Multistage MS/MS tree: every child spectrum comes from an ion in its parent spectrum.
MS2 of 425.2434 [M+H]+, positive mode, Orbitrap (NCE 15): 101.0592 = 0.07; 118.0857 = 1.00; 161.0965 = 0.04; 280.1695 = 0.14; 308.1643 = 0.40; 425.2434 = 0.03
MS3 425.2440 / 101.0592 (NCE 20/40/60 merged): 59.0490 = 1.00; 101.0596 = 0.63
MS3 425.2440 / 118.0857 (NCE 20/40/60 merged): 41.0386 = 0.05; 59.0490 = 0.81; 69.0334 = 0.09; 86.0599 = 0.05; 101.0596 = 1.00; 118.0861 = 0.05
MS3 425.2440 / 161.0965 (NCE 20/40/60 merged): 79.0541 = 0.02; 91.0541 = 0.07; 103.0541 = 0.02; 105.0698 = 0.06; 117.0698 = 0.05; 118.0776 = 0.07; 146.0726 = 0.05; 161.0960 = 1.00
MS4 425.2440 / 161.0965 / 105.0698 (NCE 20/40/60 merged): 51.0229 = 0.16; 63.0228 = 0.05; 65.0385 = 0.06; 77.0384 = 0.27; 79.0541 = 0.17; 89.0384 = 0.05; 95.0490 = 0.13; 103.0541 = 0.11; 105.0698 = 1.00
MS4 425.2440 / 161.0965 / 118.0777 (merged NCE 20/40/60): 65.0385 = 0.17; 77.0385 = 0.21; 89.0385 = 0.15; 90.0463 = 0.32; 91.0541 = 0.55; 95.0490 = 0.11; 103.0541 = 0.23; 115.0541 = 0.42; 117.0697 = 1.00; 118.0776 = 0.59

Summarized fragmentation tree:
C25H33N2O4+, minus C20H24N2O2 gives C5H9O2+
C25H33N2O4+, minus C20H21NO2 gives C5H12NO2+
C25H33N2O4+, minus C14H20N2O3 gives C11H13O+, minus C3H4O gives C8H9+
C25H33N2O4+, minus C14H20N2O3 gives C11H13O+, minus C2H3O gives C9H10+
1. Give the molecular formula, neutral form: C25H32N2O4
2. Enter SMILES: COC(=O)CCCNC(=O)C(Cc1ccccc1)NC(=O)c1ccc(C(C)(C)C)cc1
